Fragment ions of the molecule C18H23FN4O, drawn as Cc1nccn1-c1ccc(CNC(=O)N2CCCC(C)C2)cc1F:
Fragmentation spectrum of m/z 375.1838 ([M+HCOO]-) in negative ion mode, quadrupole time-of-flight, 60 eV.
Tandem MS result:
155.0608 100 C10H7N2-
175.0670 69 C10H8FN2-
154.0549 5
161.0687 4
Collision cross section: 206.1
